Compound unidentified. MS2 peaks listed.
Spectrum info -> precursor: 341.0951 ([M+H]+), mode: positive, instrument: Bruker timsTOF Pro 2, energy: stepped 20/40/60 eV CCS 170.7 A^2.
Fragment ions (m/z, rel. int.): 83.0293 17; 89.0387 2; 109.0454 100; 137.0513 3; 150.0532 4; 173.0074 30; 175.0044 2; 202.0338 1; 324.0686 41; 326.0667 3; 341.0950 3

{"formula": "C13H16F4N2O2S", "smiles": "C1C(N)CCC(C(F)(F)F)N1S(=O)(=O)c1cc(C)cc(F)c1", "name": "1-(3-fluoro-5-methylbenzenesulfonyl)-6-(trifluoromethyl)piperidin-3-amine"}
